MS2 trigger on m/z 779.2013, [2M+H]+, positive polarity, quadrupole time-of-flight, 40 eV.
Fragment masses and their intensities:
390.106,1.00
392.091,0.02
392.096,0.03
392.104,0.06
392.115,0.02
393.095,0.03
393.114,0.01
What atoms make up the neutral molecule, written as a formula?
C17H19N5O2S2
